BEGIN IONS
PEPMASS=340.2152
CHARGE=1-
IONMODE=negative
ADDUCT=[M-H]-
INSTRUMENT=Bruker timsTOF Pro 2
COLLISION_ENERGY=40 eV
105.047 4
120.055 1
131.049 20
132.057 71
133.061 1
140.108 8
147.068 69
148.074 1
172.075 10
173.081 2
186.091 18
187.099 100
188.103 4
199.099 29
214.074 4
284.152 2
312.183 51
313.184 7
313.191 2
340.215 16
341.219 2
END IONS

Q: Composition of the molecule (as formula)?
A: C19H27N5O
Q: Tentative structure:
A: Cc1cn2nc(NC3CCN(C(=O)C(C)(C)C4CCC4)C3)ccc2n1
